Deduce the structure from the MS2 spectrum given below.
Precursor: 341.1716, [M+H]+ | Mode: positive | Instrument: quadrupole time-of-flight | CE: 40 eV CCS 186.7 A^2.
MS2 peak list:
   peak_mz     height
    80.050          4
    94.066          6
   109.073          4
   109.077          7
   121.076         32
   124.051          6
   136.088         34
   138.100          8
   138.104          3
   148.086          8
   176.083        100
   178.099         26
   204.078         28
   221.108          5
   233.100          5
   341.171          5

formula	C17H20N6O2
groups	amide; pyrazole; pyrimidine
smiles	Cc1n[nH]c2c1CN(C(=O)Cc1c(C)nc3cc(=O)[nH]n3c1C)CC2
